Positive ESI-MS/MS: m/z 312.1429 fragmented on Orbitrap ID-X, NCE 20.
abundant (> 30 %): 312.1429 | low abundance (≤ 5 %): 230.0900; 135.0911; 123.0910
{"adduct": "[M+H]+", "candidate_formulas": "C14H16F3N5 (-0.5 ppm), C9H22N5O5P (-0.7 ppm), C10H22ClN5O4 (-1.3 ppm), C11H23ClFN5S (+3.1 ppm); 12 CHNOPSFCl formulas within 5 ppm", "formula": "C14H16F3N5", "groups": "imidazole; pyrimidine; trifluoromethyl", "smiles": "Cc1nc(N2CC(Cn3ccnc3C)C2)cc(C(F)(F)F)n1"}
